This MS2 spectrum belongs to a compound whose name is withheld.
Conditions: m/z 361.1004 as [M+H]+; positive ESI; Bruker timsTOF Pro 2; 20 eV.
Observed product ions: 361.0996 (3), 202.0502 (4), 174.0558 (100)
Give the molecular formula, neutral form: C18H14F2N2O4. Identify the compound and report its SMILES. c1c(NC(=O)CN2C(=O)c3ccc(C)cc3C2=O)cccc1OC(F)F.
